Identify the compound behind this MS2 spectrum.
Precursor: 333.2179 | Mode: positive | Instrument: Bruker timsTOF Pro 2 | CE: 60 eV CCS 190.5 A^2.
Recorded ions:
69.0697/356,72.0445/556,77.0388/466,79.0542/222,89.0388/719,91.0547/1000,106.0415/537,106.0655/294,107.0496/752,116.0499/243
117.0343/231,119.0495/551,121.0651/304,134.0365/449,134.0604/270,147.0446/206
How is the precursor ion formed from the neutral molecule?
[M+H]+
Monoisotopic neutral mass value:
332.2100
Assign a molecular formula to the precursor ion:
C19H29N2O3+
Product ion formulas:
119.0495 C8H7O+, 107.0496 C7H7O+, 91.0547 C7H7+, 89.0388 C7H5+, 72.0445 C3H6NO+
Assign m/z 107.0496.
C7H7O+
Loss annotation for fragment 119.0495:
C11H22N2O2
What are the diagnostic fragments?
107.0496 = hydroxybenzyl; 91.0547 = benzyl/tropylium; 77.0388 = phenyl
Anyone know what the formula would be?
C19H28N2O3
RDBE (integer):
7
Groups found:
amide, benzene ring, long alkyl chain
Give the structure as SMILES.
CN(C(=O)COc1ccc(CC(N)=O)cc1)C1CCCCCCC1
